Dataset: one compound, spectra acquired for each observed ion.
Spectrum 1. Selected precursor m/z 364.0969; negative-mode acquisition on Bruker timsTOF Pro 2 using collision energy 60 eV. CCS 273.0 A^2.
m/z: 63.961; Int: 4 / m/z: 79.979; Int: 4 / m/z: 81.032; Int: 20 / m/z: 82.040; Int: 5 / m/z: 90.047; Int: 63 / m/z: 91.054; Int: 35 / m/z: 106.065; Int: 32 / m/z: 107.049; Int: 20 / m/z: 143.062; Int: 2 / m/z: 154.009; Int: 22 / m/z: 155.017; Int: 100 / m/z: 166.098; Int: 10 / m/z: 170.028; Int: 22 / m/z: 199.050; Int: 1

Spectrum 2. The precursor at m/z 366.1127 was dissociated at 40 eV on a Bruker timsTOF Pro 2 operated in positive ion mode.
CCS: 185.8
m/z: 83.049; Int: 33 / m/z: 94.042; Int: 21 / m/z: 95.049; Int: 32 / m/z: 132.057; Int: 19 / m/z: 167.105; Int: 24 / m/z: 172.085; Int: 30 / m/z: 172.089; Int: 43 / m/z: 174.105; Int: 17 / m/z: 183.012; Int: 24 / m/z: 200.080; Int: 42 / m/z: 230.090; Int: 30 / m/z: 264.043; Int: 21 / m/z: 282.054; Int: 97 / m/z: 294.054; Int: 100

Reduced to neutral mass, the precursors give 365.1042 from 364.0969 as [M-H]-, 365.1054 from 366.1127 as [M+H]+.
Formula	C16H19N3O5S
Fragments	from the [M+H]+ precursor, 294.054 C12H12N3O4S+, 282.054 C11H12N3O4S+, 172.089 C7H14N3S+, 95.049 C6H7O+, 83.049 C5H7O+
Name	2-methyl-4-{[1-(oxan-4-yl)-1H-pyrazol-3-yl]sulfamoyl}benzoic acid
Smiles	Cc1cc(S(=O)(=O)Nc2ccn(C3CCOCC3)n2)ccc1C(=O)O
